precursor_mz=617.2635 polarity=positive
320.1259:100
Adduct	[2M+Na]+
Formula	C18H19NO3
Fragments	320.1259 C18H19NNaO3+
Rdbe	10
Instrument	Bruker timsTOF Pro 2
Collision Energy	20/40/60 eV combined
Ccs	259.3
